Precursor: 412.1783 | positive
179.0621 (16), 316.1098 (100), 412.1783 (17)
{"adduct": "[M+H]+", "formula": "C23H26ClN3O2", "smiles": "Cc1cc(C)n(C(CNC(=O)C2(c3ccc(Cl)cc3)CCCC2)c2ccco2)n1", "instrument": "Orbitrap ID-X", "collision_energy": "NCE 15"}
